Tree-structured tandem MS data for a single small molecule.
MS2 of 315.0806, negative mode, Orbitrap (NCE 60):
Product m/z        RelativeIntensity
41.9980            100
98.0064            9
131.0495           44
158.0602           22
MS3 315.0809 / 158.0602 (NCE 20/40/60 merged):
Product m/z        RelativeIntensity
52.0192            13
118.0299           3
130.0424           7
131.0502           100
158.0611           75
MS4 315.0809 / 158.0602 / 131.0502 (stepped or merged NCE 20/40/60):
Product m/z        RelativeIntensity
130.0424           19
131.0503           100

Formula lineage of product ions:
C16H15N2O3S-, minus C6H7NO2S gives C10H8NO-, minus CHN gives C9H7O-
Which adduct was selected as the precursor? [M-H]-
What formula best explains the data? C16H16N2O3S
Tentative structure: COC(CNC(=O)Nc1cccs1)c1cc2ccccc2o1
